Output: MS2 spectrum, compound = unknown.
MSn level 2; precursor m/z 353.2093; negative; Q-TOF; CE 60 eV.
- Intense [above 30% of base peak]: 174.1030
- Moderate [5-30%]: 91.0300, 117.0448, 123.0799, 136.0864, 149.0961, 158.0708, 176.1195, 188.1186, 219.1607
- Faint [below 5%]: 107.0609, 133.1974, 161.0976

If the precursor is [M-H]-, then M = 353.2093 + 1.0073 = 354.2166 Da.
Of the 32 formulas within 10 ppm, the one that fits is C19H26N6O (-0.7 ppm, RDBE 10).
Proposed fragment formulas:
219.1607 C12H19N4-, loss of C7H6N2O
174.1030 C10H12N3-, loss of C9H13N3O
158.0708 C9H8N3-, loss of C10H17N3O
123.0799 C8H11O-, loss of C11H14N6
91.0300 C5H3N2-, loss of C14H22N4O
In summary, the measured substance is Cc1ncc(C(=O)N2CC(c3nc(C(C)C)n[nH]3)C(C3CC3)C2)c(C)n1, of composition C19H26N6O.
